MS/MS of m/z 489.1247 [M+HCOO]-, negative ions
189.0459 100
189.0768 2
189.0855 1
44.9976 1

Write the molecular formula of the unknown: C21H21FN4O4S. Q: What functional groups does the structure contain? amide, sulfonamide, benzene ring, aryl fluoride. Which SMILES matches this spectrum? CN(C)S(=O)(=O)c1ccc(C(=O)NCCOc2ccc(-c3ccc(F)cc3)nn2)cc1. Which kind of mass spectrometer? Orbitrap ID-X. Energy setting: NCE 15%.
